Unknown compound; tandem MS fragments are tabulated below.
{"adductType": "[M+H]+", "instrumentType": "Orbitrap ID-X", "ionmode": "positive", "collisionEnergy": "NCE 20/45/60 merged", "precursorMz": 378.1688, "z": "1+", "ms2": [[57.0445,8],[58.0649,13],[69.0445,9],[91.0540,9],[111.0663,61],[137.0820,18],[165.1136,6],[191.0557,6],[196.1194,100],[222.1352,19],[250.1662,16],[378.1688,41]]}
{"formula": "C18H24ClN5O2", "groups": "amide, aniline nitrogen, benzene ring, piperidine, aryl chloride", "smiles": "CC(C)NC(=O)c1nnc(N2CCC(Oc3ccccc3Cl)CC2)n1C"}
